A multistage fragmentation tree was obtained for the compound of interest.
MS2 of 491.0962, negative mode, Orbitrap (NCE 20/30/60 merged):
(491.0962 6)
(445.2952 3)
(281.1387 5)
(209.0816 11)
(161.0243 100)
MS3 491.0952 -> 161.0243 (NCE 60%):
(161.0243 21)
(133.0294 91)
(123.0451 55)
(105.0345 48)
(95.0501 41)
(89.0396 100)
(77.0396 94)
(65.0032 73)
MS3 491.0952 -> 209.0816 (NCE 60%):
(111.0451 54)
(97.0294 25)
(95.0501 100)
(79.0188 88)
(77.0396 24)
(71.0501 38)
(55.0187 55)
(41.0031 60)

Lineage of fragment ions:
C20H24ClO12- -(C11H19ClO9)-> C9H5O3-
C20H24ClO12- -(C9H11ClO8)-> C11H13O4-
What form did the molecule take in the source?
[M+Cl]-
Molecular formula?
C20H24O12
Which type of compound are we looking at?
Coumarins and derivatives / Coumarin glycosides
Any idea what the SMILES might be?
OC1COC(OCC2OC(Oc3ccc4ccc(=O)oc4c3)C(O)C(O)C2O)C(O)C1O
